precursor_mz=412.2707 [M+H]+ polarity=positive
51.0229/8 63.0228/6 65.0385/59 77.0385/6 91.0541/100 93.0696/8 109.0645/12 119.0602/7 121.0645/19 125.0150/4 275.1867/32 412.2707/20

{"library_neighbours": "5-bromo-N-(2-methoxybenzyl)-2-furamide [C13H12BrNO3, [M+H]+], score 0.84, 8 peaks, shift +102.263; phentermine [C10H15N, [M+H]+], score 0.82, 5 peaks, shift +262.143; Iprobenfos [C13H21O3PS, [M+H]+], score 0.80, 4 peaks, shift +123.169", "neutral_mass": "411.2634", "formula": "C23H33N5O2", "fragments": "275.1867 C15H23N4O+; 91.0541 C7H7+; 65.0385 C5H5+", "name": "N-[(2-METHOXYPHENYL)METHYL]-3-{1-[6-(PROPYLAMINO)PYRIMIDIN-4-YL]PIPERIDIN-4-YL}PROPANAMIDE", "smiles": "N(Cc1ccccc1OC)C(=O)CCC1CCN(c2cc(NCCC)ncn2)CC1", "instrument": "Orbitrap ID-X, MSn scans merged into one pseudo-MS2", "collision_energy": "merged NCE 20/40/45/60"}
